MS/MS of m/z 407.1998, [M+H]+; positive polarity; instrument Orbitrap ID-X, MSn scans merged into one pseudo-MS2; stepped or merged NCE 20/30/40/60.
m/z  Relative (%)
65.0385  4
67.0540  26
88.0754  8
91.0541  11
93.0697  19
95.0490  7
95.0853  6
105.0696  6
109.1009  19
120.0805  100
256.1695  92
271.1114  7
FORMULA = C21H30N2O4S
GROUPS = amide, sulfonamide, benzene ring, morpholine
SMILES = O=C(CC1CC2CCC1C2)NCc1ccccc1CS(=O)(=O)N1CCOCC1
